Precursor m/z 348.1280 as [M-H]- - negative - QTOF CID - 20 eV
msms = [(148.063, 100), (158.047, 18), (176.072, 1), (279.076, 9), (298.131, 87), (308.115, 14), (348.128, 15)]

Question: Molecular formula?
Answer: C16H17F2N5O2
Question: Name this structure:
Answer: N-{[2-(difluoromethoxy)-3-ethoxyphenyl]methyl}-1-methyl-1H-pyrazolo[3,4-d]pyrimidin-4-amine
Question: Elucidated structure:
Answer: CCOc1cccc(CNc2ncnc3c2cnn3C)c1OC(F)F
